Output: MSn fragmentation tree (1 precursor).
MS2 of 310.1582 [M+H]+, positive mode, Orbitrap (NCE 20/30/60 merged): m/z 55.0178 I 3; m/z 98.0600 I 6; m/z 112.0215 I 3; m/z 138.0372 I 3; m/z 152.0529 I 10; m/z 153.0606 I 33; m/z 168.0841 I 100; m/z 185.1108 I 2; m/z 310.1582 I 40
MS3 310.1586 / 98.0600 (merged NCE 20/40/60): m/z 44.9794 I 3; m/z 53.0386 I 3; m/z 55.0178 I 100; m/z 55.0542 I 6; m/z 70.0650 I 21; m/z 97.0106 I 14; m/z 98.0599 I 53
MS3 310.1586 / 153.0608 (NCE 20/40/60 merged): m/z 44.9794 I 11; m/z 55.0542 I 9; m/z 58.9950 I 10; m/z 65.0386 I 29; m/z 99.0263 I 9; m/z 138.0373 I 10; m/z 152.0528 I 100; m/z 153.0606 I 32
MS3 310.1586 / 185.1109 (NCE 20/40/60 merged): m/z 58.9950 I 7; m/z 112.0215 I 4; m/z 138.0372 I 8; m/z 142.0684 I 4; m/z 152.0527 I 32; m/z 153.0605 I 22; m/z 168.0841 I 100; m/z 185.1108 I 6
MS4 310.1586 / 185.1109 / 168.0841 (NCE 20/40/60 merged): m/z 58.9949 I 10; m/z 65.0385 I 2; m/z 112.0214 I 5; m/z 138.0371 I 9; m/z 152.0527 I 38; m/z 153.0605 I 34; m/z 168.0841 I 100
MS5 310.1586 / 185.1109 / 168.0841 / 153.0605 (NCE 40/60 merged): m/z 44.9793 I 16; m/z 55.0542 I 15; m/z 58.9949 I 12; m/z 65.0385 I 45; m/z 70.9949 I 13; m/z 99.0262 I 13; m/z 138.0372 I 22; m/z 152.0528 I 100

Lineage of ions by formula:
C15H24N3O2S+, minus C10H16N2OS gives C5H8NO+
C15H24N3O2S+, minus C7H13N2O2 gives C8H11NS+
C15H24N3O2S+, minus C6H7NO2 gives C9H17N2S+, minus H3N gives C9H14NS+, minus CH3 gives C8H11NS+
1. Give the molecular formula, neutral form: C15H23N3O2S
2. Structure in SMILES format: CC(NC(=O)C1CCCC(=O)N1)c1nc(C(C)(C)C)cs1
